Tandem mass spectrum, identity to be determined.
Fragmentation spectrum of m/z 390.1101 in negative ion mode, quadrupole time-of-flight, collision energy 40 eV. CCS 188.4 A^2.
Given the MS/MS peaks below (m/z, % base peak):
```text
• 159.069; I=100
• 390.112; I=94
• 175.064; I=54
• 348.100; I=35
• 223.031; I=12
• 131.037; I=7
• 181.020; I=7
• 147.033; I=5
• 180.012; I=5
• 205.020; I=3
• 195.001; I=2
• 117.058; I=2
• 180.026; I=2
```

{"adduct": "[M-H]-", "neutral_mass": "391.1177", "formula": "C16H20F3N3O3S", "smiles": "O=C1CCCc2cc(S(=O)(=O)N3CCN(CC(F)(F)F)CC3)ccc2N1", "name": "7-{[4-(2,2,2-trifluoroethyl)piperazin-1-yl]sulfonyl}-2,3,4,5-tetrahydro-1H-1-benzazepin-2-one"}
